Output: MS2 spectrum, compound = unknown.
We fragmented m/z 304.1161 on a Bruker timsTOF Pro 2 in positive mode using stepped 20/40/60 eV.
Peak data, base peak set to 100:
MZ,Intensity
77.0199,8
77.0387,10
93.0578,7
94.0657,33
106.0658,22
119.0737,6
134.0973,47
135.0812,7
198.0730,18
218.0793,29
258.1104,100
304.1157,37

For [M+H]+ the neutral molecule weighs 304.1161 - 1.0073 = 303.1088.
44 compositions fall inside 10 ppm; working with C14H16F3NO3 (+2.0 ppm; RDBE 6).
The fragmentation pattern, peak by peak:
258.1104 C13H15F3NO+, loss of formic acid (or H2O + CO) (CH2O2)
218.0793 C10H11F3NO+, loss of C4H6O2
198.0730 C10H10F2NO+, loss of C4H7FO2
94.0657 C6H8N+, loss of C8H9F3O3
93.0578 C6H7N+, loss of C8H10F3O3
77.0387 C6H5+, loss of C8H12F3NO3; phenyl
77.0199 C3H3F2+, loss of C11H14FNO3
Parts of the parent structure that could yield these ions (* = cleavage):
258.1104 *C(C)(C)c1ccc(NC(=O)CCC(F)(F)F)cc1
218.0793 *c1ccc(NC(=O)CCC(F)(F)F)cc1
94.0657 *Nc1ccc(*)cc1
93.0578 *Nc1ccc(*)cc1
Identified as CC(C)(C(=O)O)c1ccc(NC(=O)CCC(F)(F)F)cc1 (molecular formula C14H16F3NO3).
